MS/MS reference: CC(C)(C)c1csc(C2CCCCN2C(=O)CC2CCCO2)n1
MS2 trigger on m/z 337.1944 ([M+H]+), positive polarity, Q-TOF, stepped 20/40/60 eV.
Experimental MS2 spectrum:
high (>30%): m/z 84.0808, 337.1954
mid (5-30%): m/z 70.0652, 71.0492, 142.0691, 156.0849, 208.1160, 225.1424
low (<5%): m/z 127.0455, 182.1183, 192.0847, 193.0918
CCS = 177.2
